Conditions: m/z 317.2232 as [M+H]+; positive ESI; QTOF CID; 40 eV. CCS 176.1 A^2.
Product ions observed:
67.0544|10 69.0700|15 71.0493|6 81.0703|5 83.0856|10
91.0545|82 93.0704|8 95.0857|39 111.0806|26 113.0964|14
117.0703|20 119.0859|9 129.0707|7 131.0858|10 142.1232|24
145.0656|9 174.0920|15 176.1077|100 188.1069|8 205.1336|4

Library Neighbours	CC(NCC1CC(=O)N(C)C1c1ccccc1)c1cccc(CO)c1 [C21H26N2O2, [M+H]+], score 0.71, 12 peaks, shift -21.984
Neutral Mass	316.2151
Candidate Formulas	C19H28N2O2 (+2.7 ppm), C18H33ClO2 (-3.1 ppm), C16H32N2O2S (-8.0 ppm), C14H26F2N6 (-8.8 ppm), C16H29F5 (-9.5 ppm); 12 CHNOPSFCl formulas within 10 ppm
Formula	C19H28N2O2
Smiles	CC(NCC1CC(=O)N(C)C1c1ccccc1)C1CCOCC1
